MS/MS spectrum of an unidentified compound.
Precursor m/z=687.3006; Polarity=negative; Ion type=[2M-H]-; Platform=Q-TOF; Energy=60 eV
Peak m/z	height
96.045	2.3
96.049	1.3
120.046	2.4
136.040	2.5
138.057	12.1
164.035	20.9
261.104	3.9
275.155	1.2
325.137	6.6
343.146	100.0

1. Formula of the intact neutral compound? C19H21FN2O3
2. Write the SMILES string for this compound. Cc1cc(O)cc(=O)n1CC(=O)NCC1(Cc2ccc(F)cc2)CC1
